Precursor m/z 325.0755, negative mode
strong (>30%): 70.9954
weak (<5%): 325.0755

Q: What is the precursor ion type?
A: [M-H]-
Q: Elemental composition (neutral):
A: C16H14N4O2S
Q: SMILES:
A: c1ccc(Oc2ccccn2)cc1CNC(=O)c1snnc1C
Q: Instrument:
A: Orbitrap ID-X
Q: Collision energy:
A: 20% (normalized)
